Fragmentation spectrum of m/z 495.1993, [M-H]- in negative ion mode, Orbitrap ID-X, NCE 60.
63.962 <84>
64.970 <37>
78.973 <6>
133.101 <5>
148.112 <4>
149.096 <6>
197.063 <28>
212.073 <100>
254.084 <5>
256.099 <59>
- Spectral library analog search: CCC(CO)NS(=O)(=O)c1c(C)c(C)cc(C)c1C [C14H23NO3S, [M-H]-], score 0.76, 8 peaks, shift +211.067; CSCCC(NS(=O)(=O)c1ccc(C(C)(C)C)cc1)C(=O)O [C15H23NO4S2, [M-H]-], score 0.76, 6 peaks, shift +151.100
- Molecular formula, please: C24H36N2O5S2
- What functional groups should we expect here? alcohol; sulfonamide; benzene ring
- Report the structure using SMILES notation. Cc1cc(C)c(C)c(S(=O)(=O)NCCN(CCO)S(=O)(=O)c2c(C)c(C)cc(C)c2C)c1C
